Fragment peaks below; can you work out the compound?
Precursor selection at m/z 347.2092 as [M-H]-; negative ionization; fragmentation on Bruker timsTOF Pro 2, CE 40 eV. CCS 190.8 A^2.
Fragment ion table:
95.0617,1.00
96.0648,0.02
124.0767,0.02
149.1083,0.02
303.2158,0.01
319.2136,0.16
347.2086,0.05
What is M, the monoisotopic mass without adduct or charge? 348.2161. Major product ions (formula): 319.2136 C17H27N4O2-; 95.0617 C5H7N2-. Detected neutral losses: CO (carbon monoxide) to 319.2136. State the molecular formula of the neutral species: C18H28N4O3. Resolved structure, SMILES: Cc1cc(C)n(C2CCCN(C3CCCCN(CC(=O)O)C3=O)C2)n1.
